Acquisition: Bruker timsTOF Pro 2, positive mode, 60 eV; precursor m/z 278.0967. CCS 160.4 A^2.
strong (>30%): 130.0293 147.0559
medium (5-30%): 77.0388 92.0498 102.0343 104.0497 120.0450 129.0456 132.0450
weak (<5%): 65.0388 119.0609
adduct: [M+H]+
formula: C13H15N3O2S
smiles: c1(CN(C)C(=O)CSC)nc2ccccc2c(=O)[nH]1
